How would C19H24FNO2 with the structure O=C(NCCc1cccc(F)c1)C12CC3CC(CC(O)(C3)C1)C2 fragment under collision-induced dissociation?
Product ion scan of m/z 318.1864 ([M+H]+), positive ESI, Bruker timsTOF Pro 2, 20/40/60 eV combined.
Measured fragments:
318.1866 | 100; 151.1123 | 55
93.0703 | 26; 103.0546 | 26
123.0610 | 21; 77.0390 | 16
95.0495 | 14; 107.0859 | 12
91.0545 | 8; 133.1014 | 7
109.0650 | 5; 140.0873 | 4
105.0706 | 3; 196.1333 | 3
81.0699 | 3
Ion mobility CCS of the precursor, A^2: 174.6
